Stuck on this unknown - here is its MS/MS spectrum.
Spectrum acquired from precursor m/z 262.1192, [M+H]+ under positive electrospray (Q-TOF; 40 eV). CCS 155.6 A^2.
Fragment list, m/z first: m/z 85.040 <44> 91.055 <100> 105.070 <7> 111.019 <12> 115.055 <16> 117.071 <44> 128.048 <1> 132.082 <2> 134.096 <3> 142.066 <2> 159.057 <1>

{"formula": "C13H15N3O3", "groups": "alcohol, urea, benzene ring", "smiles": "O=C(Nc1ccon1)NC(CO)Cc1ccccc1"}
